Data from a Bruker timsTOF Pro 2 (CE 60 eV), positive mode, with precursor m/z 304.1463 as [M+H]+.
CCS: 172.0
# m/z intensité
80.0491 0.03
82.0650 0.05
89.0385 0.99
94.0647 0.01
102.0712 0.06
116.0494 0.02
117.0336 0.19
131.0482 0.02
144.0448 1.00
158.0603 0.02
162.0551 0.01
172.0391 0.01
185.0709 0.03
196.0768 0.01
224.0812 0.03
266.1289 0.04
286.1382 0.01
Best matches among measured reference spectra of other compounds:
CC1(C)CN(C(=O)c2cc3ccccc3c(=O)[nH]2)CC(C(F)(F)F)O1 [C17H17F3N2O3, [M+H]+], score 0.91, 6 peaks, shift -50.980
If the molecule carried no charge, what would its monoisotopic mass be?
303.1383
Which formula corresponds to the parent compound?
C16H18FN3O2
Give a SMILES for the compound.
CNCC1CC(F)CN1C(=O)c1cc2ccccc2c(=O)[nH]1
